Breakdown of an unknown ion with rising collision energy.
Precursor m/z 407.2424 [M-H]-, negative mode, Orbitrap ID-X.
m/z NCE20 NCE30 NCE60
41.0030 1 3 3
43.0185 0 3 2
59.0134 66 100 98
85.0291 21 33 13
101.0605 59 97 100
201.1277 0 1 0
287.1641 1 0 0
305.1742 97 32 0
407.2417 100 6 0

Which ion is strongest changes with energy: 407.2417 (C23H35O6-) at the low end, 101.0605 (C5H9O2-) at the high end.
{"fragments": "305.1742 C18H25O4-, 101.0605 C5H9O2-, 85.0291 C4H5O2-, 59.0134 C2H3O2-", "formula": "C23H36O6", "class": "Medium-chain hydroxy acids and derivatives", "np_class": "Polyketides > Cyclic polyketides", "smiles": "CCC(C)C(=O)OC1CCC=C2C=CC(C)C(CCC(O)CC(O)CC(=O)O)C21", "name": "Mevinic acid", "main_genus": "Penicillium"}
